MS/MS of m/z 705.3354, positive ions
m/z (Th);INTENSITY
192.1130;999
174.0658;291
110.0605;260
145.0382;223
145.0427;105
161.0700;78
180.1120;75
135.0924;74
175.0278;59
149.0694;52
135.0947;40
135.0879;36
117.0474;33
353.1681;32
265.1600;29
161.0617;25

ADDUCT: [2M+H]+
FORMULA: C18H20N6O2
FRAGMENTS: 192.1130 C10H14N3O+; 180.1120 C9H14N3O+; 174.0658 C9H8N3O+; 161.0700 C9H9N2O+; 149.0694 C8H9N2O+; 145.0382 C8H5N2O+; 135.0924 C8H11N2+; 110.0605 C6H8NO+
SMILES: CN1C(=O)CC(CNC(=O)c2cccc3[nH]cnc23)C1c1cnn(C)c1
INSTRUMENT: Bruker timsTOF Pro 2
COLLISION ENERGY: 60 eV
CCS: 270.2
